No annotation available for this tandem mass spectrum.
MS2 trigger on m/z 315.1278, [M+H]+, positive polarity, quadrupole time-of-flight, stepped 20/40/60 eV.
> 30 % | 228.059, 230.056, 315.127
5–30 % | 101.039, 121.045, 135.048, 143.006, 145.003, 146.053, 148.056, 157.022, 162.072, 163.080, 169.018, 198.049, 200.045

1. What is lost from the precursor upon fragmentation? C4H9NO (morpholine) to 228.059
2. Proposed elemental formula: C15H20ClFN2O2
3. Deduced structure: CCNC(=O)CCN1CCOC(c2ccc(F)c(Cl)c2)C1
4. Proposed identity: 3-[2-(3-chloro-4-fluorophenyl)morpholin-4-yl]-N-ethylpropanamide
